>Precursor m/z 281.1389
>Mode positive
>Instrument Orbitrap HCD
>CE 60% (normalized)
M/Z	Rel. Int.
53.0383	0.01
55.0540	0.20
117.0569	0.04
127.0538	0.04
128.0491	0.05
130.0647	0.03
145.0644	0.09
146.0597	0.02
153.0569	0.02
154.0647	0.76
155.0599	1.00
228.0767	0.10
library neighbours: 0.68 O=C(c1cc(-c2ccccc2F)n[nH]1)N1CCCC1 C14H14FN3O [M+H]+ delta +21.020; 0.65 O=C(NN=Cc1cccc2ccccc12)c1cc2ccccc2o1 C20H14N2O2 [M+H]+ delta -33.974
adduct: [M+H]+
neutral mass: 280.1324
candidate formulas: C8H20N6O3S (-0.5 ppm), C11H16F4N4 (+1.8 ppm), C16H16N4O (-2.8 ppm), C8H18ClFN8 (-3.8 ppm); 10 CHNOPSFCl formulas within 5 ppm
formula: C16H16N4O
precursor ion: C16H17N4O+
fragments: 117.0569 C8H7N+, 55.0540 C4H7+
